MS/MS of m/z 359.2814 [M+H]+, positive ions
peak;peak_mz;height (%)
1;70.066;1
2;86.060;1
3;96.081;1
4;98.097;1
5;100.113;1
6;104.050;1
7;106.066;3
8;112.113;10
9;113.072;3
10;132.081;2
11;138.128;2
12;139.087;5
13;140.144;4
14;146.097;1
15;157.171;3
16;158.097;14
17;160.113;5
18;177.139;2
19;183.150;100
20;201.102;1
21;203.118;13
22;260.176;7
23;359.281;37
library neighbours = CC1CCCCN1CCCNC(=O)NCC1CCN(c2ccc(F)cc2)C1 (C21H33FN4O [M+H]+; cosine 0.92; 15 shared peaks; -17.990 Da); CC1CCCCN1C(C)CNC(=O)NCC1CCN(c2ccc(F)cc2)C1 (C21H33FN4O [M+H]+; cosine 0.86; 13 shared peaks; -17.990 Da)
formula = C21H34N4O
groups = tertiary amine; aniline nitrogen; urea; benzene ring; piperidine; pyrrolidine
smiles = C1(C)CCN(CCCNC(=O)NCC2CCN(c3ccccc3)C2)CC1
instrument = Bruker timsTOF Pro 2
collision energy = stepped 20/40/60 eV
ccs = 186.4
